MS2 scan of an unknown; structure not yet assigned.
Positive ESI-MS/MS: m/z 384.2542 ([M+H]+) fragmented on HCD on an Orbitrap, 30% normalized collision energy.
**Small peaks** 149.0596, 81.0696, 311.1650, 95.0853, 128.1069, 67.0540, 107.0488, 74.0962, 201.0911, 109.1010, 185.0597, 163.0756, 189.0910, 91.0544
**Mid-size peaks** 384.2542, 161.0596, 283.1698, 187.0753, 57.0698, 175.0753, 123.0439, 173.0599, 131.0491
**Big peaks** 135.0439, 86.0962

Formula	C24H33NO3
Name	guineensine
Smiles	CC(C)CNC(=O)C=CC=CCCCCCCC=Cc1ccc2c(c1)OCO2
